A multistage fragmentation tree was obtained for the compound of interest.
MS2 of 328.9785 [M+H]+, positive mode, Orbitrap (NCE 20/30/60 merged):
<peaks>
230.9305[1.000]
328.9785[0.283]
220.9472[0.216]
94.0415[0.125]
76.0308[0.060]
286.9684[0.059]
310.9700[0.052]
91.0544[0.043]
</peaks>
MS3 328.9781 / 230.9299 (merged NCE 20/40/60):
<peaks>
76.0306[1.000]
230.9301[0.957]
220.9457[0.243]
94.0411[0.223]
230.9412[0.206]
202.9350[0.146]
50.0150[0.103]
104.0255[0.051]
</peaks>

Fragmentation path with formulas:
C11H10IN2O2+, minus C4H6N2O gives C7H4IO+
{"formula": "C11H9IN2O2", "name": "3-iodo-N-(5-methyl-1,2-oxazol-3-yl)benzamide", "smiles": "C(=O)(Nc1cc(C)on1)c1cccc(I)c1"}
